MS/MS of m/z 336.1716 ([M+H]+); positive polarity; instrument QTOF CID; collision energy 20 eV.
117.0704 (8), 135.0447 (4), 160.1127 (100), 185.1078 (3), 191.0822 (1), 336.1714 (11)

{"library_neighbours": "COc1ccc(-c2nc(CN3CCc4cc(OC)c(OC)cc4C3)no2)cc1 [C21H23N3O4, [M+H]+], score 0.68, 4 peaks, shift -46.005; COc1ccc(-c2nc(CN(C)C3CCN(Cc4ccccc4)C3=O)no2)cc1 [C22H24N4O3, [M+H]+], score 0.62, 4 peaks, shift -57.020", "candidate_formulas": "C20H21N3O2 (+2.8 ppm), C12H22F5N3O2 (+3.3 ppm), C12H26ClN7S (-4.7 ppm), C15H27FNO4P (-5.5 ppm); 36 CHNOPSFCl formulas within 10 ppm", "formula": "C20H21N3O2", "smiles": "COc1ccc(-c2nc(CN3CCCc4ccccc4C3)no2)cc1"}
